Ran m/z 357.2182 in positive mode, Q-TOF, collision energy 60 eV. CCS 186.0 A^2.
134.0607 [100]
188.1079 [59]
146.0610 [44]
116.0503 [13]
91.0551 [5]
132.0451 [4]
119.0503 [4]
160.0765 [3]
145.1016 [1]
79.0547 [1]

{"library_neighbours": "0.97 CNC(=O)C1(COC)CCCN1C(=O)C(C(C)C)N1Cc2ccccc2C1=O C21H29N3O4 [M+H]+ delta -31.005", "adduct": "[M+H]+", "formula": "C21H28N2O3", "diagnostic_ions": "91.0551 = benzyl/tropylium", "groups": "amide, lactam, alcohol, benzene ring, pyrrolidine", "smiles": "CC(C)C(C(=O)N1CCC(O)C12CCCC2)N1Cc2ccccc2C1=O", "name": "2-[(2S)-1-{4-hydroxy-1-azaspiro[4.4]nonan-1-yl}-3-methyl-1-oxobutan-2-yl]-2,3-dihydro-1H-isoindol-1-one"}
